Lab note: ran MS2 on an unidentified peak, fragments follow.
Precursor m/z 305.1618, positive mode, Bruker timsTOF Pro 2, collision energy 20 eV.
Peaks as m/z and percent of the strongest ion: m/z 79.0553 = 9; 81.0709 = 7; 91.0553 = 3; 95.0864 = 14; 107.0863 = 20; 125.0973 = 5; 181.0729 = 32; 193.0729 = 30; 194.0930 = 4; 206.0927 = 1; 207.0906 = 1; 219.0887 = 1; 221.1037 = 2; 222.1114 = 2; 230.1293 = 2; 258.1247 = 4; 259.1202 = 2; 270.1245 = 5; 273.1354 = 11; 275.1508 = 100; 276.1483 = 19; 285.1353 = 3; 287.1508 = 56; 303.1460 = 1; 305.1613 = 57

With [M+H]+ as the ion type, we get M = 305.1618 - 1.0073 = 304.1545.
Candidates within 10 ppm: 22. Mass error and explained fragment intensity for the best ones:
C15H20N4O3 +3.2 ppm, 80%
C11H24F3N2O2P +5.8 ppm, 64%
C10H21ClN8O +6.0 ppm, 73%
C9H21N8O2P +6.6 ppm, 71%
Best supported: C15H20N4O3, mass error +3.2 ppm, RDBE 8.
What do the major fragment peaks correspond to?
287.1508 C15H19N4O2+, loss of water (H2O)
275.1508 C14H19N4O2+, loss of formaldehyde (CH2O)
193.0729 C8H9N4O2+, loss of C7H12O
181.0729 C7H9N4O2+, loss of C8H12O
107.0863 C8H11+, loss of C7H10N4O3
Fragments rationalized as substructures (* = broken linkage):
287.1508 *CCC1(CC*)CCCN1c1c(C#N)c(=O)n(C)c(=O)n1C
193.0729 *CN(*)c1c(C#N)c(=O)n(C)c(=O)n1C
181.0729 *N(*)c1c(C#N)c(=O)n(C)c(=O)n1C
Identified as Cn1c(N2CCCC23CCOCC3)c(C#N)c(=O)n(C)c1=O (molecular formula C15H20N4O3).
